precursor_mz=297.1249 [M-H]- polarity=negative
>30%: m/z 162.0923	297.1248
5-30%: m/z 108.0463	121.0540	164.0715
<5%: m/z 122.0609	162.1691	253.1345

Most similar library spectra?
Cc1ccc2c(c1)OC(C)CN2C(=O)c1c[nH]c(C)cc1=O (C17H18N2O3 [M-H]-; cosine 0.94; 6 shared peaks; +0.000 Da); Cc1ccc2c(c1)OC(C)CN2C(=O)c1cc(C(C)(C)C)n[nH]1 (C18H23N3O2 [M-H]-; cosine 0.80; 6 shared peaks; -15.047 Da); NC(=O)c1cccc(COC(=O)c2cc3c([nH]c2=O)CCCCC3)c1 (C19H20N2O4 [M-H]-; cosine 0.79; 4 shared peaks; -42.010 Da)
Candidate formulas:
C17H18N2O3 (+1.5 ppm), C16H23ClO3 (-4.7 ppm), C10H15FN8O2 (+6.6 ppm), C13H24ClFO4 (-8.5 ppm), C12H24F2N2S2 (-9.1 ppm); 34 CHNOPSFCl formulas within 10 ppm
Molecular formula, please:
C17H18N2O3
Q: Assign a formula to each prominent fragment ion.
162.0923 C10H12NO-; 121.0540 C7H7NO-; 108.0463 C6H6NO-
Title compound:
5-(2,6-dimethyl-3,4-dihydro-2H-1,4-benzoxazine-4-carbonyl)-2-methyl-1,4-dihydropyridin-4-one
Output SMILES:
Cc1ccc2c(c1)N(C(=O)c1c[nH]c(C)cc1=O)CC(C)O2
MS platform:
Bruker timsTOF Pro 2
Which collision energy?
20 eV
Collision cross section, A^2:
173.0
